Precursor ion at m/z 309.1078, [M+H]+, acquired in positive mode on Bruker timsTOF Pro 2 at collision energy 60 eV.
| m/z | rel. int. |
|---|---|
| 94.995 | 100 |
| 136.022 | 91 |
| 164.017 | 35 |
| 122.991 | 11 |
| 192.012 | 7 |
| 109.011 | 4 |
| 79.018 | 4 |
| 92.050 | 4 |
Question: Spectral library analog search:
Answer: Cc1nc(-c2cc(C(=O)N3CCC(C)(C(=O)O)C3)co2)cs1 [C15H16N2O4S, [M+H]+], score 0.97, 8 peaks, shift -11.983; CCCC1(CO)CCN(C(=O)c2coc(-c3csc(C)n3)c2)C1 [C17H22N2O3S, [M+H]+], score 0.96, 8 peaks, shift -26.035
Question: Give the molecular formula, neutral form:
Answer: C15H17FN2O2S
Question: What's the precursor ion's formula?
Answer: C15H18FN2O2S+
Question: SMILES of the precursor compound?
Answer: Cc1nc(-c2cc(C(=O)N3CCCC(C)(F)C3)co2)cs1
Question: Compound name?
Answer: 3-fluoro-3-methyl-1-[5-(2-methyl-1,3-thiazol-4-yl)furan-3-carbonyl]piperidine
